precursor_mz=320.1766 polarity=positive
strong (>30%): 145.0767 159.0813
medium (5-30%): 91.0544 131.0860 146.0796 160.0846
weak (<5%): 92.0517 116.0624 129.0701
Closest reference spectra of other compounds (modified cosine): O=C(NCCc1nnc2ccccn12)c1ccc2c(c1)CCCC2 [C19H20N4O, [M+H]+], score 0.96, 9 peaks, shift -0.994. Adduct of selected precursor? [M+H]+. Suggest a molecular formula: C20H21N3O. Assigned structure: O=C(NCCc1nc2ccccc2[nH]1)c1ccc2c(c1)CCCC2. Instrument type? Bruker timsTOF Pro 2. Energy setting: 40 eV. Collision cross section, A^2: 185.3.
